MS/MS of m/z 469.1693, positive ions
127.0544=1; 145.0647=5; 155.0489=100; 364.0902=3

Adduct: [M+H]+
Formula: C27H24N4O2S
Smiles: O=C(Nc1ccccc1-c1cn2c(CN3CCC(O)C3)csc2n1)c1ccc2ccccc2c1
Instrument: Orbitrap ID-X
Collision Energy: NCE 45
